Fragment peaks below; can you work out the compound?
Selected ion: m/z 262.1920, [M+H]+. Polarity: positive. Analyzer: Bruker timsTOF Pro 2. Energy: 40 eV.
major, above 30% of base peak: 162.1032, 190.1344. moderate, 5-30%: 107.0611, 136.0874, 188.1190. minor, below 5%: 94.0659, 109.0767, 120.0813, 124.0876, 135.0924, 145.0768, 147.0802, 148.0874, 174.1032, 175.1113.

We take [M+H]+, so the intact neutral weighs 262.1920 - 1.0073 = 261.1847 Da.
5 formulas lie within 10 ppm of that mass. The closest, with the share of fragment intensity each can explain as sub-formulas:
C15H23N3O +2.3 ppm, 100%
C13H28NO2P -4.0 ppm, 96%
C14H28ClNO -4.7 ppm, 10%
C8H20FN9 +8.2 ppm, 77%
Since C15H23N3O explains more fragment intensity than any rival, it was chosen (+2.3 ppm, RDBE 6).
Top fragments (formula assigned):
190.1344 C11H16N3+, loss of C4H8O
188.1190 C11H14N3+, loss of C4H10O
162.1032 C9H12N3+, loss of C6H12O
148.0874 C8H10N3+, loss of C7H14O
136.0874 C7H10N3+, loss of C8H14O
124.0876 C6H10N3+, loss of C9H14O
107.0611 C6H7N2+, loss of C9H17NO
The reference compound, Cc1cc(C)nc(N2CCCC(OCC3CC3)C2)n1, has the formula C15H23N3O.
